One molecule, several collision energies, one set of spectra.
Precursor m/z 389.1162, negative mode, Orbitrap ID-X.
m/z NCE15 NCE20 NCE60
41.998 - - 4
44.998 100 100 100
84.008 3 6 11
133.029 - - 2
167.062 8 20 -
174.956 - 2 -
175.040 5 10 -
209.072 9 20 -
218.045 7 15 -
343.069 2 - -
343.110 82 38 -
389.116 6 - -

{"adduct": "[M+HCOO]-", "fragments": "343.110 C18H16FN2O4-; 218.045 C11H8NO4-; 209.072 C13H9N2O-; 175.040 C10H7O3-; 84.008 C3H2NO2-", "formula": "C18H17FN2O4", "smiles": "O=C(NCc1ccc(F)cc1)NCC(O)c1ccc(-c2ccco2)o1"}
